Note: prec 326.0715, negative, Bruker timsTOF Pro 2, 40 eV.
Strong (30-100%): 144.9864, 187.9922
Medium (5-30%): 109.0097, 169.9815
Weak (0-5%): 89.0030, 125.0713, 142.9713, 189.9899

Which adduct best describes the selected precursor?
[M-H]-
Formula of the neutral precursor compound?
C14H15ClFN3O3
Major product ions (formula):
187.9922 C7H4ClFNO2-; 144.9864 C6H3ClFO-; 109.0097 C6H2FO-
Which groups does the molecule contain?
amide, phenol, benzene ring, aryl fluoride, aryl chloride
Compound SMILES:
CC(C)c1noc(CCNC(=O)c2cc(F)cc(Cl)c2O)n1
